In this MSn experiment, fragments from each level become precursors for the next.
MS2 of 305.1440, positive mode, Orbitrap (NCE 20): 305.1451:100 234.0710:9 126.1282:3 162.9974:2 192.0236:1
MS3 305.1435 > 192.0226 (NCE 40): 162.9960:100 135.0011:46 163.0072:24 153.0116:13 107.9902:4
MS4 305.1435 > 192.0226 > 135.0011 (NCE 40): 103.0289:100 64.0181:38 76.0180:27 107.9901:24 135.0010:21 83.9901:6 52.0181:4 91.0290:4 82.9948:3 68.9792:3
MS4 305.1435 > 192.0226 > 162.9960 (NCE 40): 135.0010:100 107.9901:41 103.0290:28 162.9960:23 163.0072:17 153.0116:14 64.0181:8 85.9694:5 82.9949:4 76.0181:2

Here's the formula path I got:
C15H21N4OS+ -(C7H15N)-> C8H6N3OS+ -(C2H3NO)-> C6H3N2S+
C15H21N4OS+ -(C7H15N)-> C8H6N3OS+ -(CH3N)-> C7H3N2OS+
Question: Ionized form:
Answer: [M+H]+
Question: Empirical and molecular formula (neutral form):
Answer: C15H20N4OS
Question: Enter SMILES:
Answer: O=C(NCCCCN1CCCC1)c1ccc2nsnc2c1
